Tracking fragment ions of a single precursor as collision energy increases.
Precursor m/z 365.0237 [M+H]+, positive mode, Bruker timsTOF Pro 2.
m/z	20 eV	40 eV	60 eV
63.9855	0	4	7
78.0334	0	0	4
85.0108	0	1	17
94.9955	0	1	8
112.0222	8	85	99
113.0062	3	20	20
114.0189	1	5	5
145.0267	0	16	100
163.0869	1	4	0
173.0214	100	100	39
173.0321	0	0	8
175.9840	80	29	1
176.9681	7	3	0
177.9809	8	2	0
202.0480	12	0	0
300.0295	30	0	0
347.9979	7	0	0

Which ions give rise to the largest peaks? 202.0480 C9H7F3NO+, 175.9840 C5H6NO2S2+, 85.0108 C4H5S+
So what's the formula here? C13H11F3N2O3S2
Predicted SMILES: NS(=O)(=O)c1ccc(CNC(=O)c2cccc(C(F)(F)F)c2)s1
